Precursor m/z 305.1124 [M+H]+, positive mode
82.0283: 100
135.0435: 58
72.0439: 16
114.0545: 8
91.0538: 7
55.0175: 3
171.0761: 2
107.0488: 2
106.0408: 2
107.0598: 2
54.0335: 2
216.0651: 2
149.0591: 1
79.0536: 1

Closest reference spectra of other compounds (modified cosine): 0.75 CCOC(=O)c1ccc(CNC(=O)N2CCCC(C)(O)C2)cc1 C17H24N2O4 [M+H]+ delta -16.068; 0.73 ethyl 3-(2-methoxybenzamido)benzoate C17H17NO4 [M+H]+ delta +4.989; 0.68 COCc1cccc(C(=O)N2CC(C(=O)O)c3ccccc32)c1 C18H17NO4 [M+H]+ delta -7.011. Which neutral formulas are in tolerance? C18H21ClS (-0.4 ppm), C15H16N2O5 (-2.6 ppm), C9H21ClN2O7 (+4.6 ppm); 19 CHNOPSFCl formulas within 5 ppm. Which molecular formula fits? C15H16N2O5. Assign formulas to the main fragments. 135.0435 C8H7O2+; 91.0538 C7H7+. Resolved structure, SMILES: COC(=O)c1cc(C)ccc1Oc1cc(=O)n(C)c(=O)n1C. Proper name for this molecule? methyl 2-[(1,3-dimethyl-2,6-dioxo-1,2,3,6-tetrahydro-4-pyrimidinyl)oxy]-5-methylbenzoate. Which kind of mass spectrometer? Orbitrap ID-X. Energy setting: 60% (normalized).
